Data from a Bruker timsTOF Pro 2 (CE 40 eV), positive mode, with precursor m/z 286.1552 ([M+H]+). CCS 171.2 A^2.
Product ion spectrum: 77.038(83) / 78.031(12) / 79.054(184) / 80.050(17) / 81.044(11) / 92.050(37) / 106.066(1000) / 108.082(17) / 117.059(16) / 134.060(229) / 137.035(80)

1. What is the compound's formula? C16H19N3O2
2. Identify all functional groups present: amide; pyridine
3. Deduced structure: CC(C)Oc1ncccc1NC(=O)c1cccn1C1CC1
4. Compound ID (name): 1-cyclopropyl-N-[2-(propan-2-yloxy)pyridin-3-yl]-1H-pyrrole-2-carboxamide
